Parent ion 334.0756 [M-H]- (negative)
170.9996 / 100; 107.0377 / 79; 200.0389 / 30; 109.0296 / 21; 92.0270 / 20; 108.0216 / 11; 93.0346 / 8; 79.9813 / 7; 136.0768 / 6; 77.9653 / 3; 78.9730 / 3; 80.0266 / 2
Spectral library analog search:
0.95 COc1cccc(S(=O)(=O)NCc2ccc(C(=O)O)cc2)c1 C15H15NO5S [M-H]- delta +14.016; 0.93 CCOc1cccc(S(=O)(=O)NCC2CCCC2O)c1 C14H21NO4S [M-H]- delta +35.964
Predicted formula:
C16H17NO5S
Identify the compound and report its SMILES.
CCOc1cccc(S(=O)(=O)NCc2cccc(C(=O)O)c2)c1
Instrument:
Bruker timsTOF Pro 2
Which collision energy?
60 eV
CCS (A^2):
171.8
